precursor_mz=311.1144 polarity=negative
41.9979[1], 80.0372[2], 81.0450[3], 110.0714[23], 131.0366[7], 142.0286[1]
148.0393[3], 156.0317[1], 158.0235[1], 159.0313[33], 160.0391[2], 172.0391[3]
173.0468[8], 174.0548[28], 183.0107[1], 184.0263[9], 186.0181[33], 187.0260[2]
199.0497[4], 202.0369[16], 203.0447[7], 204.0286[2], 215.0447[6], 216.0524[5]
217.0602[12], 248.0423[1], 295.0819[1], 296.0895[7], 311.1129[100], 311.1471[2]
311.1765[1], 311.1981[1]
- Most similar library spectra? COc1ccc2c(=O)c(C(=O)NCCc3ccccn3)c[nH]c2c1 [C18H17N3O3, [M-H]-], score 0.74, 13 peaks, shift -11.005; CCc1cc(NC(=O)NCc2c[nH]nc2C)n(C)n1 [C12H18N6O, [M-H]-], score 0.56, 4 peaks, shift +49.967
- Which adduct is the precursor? [M-H]-
- Possible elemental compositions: C12H20F3N2O2P (+0.7 ppm), C10H17N8O2P (+1.5 ppm), C16H16N4O3 (-1.8 ppm), C11H16F4N4O2 (+2.4 ppm), C10H22Cl2N6O (-4.9 ppm); 23 CHNOPSFCl formulas within 5 ppm
- Molecular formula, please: C16H16N4O3
- Which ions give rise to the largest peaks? 217.0602 C11H9N2O3-, 203.0447 C10H7N2O3-, 202.0369 C10H6N2O3-, 184.0263 C10H4N2O2-, 110.0714 C5H8N3-
- Connectivity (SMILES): COc1ccc2c(=O)c(C(=O)NCCc3cnc[nH]3)c[nH]c2c1
- MS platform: Orbitrap ID-X
- Collision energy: NCE 20/45/60 merged
